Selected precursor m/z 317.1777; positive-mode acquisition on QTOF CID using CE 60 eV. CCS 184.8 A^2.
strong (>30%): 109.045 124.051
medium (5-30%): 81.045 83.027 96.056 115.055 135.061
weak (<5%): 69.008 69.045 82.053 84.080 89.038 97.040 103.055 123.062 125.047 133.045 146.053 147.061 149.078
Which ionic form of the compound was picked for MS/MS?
[M+H]+
Mass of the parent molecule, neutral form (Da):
316.1699
Give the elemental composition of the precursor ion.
C17H22FN4O+
Assigned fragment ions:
124.051 C5H6N3O+, 109.045 C7H6F+, 96.056 C4H6N3+
Formula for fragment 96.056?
C4H6N3+
How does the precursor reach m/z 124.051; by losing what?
C12H16FN
What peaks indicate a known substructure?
109.045 = fluorobenzyl
What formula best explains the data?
C17H21FN4O
What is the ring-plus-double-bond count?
9
Which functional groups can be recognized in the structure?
urea; benzene ring; piperidine; pyrazole; aryl fluoride
Can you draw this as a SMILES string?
Cn1nccc1NC(=O)N1CCC(Cc2cccc(F)c2)CC1
